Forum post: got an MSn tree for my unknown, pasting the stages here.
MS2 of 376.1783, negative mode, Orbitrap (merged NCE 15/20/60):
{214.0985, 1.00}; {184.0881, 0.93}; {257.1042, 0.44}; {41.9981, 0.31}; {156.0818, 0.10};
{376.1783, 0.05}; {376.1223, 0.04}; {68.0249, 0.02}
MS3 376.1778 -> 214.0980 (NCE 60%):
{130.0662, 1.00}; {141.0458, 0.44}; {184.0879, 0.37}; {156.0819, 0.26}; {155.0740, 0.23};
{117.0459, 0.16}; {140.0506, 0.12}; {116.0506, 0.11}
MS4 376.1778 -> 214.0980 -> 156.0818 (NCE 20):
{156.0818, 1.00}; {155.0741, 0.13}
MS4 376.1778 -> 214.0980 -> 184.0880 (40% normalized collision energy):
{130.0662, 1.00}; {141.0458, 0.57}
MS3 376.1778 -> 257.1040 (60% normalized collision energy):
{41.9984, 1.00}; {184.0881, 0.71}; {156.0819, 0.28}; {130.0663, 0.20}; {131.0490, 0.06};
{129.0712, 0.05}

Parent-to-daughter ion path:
C21H22N5O2- -(C9H10N2O)-> C12H12N3O- -(CH2N2O)-> C11H10N-
C21H22N5O2- -(C9H10N2O)-> C12H12N3O- -(CH2O)-> C11H10N3-
C21H22N5O2- -(C8H9N)-> C13H13N4O2-
1. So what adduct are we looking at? [M-H]-
2. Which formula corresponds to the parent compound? C21H23N5O2
3. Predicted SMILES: Cc1cnccc1CCNC(=O)Nc1cccc(-c2n[nH]c3c2COCC3)c1
